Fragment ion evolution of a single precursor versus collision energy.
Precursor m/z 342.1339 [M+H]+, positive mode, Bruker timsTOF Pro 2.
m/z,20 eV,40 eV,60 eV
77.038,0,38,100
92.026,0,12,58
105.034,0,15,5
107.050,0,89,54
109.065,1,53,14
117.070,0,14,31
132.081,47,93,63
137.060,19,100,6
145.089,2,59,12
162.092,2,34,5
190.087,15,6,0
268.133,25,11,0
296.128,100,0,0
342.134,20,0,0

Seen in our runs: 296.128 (C18H18NO3+) tops the low-energy scan, 77.038 (C6H5+) tops the high-energy scan.
1. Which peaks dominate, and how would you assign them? 296.128 C18H18NO3+; 268.133 C17H18NO2+; 190.087 C11H12NO2+; 162.092 C10H12NO+; 145.089 C10H11N+; 137.060 C8H9O2+; 132.081 C9H10N+; 117.070 C9H9+
2. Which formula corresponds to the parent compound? C19H19NO5
3. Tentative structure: COc1cccc(OCC(=O)N2CCc3ccccc3C2C(=O)O)c1
4. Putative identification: 2-[2-(3-methoxyphenoxy)acetyl]-1,2,3,4-tetrahydroisoquinoline-1-carboxylic acid
